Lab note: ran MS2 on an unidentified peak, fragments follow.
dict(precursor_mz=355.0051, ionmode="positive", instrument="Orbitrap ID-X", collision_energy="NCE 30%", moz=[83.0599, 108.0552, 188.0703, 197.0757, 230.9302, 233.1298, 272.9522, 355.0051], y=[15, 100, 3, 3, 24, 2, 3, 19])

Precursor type [M+H]+; M(neutral) = 355.0051 - 1.0073 = 353.9978 Da.
Allowing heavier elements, C12H11IN4O fits at +0.2 ppm (RDBE 9).
Identify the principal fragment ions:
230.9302 C7H4IO+, loss of C5H8N4
108.0552 C5H6N3+, loss of C7H6INO
83.0599 C4H7N2+, loss of C8H5IN2O
Observed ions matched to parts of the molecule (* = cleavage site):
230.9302 *C(=O)c1ccccc1I
108.0552 *N=Cc1ccnn1C
83.0599 *c1ccnn1C
The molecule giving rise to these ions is Cn1nccc1C=NNC(=O)c1ccccc1I (C12H11IN4O).
